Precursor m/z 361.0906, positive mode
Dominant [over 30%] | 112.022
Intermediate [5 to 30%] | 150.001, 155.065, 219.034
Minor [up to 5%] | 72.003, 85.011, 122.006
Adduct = [M+H]+
Neutral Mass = 360.0827
Candidate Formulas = C15H16N6OS2 (+1.7 ppm), C14H20F4O2S2 (-2.1 ppm), C11H16N6O6S (-5.2 ppm), C12H26ClN2O2PS2 (-7.9 ppm); 127 CHNOPSFCl formulas within 10 ppm
Formula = C15H16N6OS2
Fragments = 219.034 C9H7N4OS+, 155.065 C7H11N2S+, 112.022 C5H6NS+
Groups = tertiary amine, thiophene, thiazole, pyrimidine
Smiles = Cc1csc(CN(C)Cc2nnc3n(C)c(=O)c4sccc4n23)n1
Instrument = Bruker timsTOF Pro 2
Collision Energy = 40 eV
Ccs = 180.8
